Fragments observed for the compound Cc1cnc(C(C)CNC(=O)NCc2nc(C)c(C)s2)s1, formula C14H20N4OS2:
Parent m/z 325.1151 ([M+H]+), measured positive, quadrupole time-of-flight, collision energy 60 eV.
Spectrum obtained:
Dominant, over 30%: m/z 86.019 126.038 [C6H8NS+] 140.053 [C7H10NS+]
Intermediate, 5 to 30%: m/z 70.995 73.011 85.011 112.022 [C5H6NS+] 128.053 [C6H10NS+]
Minor, up to 5%: m/z 99.027 100.022 [C4H6NS+] 113.029 [C5H7NS+]
Ion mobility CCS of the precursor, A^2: 175.8
